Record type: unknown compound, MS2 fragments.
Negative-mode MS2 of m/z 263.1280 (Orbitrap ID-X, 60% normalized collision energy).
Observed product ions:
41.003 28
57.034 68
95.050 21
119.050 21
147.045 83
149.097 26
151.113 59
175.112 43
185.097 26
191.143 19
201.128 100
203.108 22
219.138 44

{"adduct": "[M-H]-", "formula": "C15H20O4", "smiles": "CC1=C2CC3OC3(C)CCC3OC3(C)CC2OC1=O"}
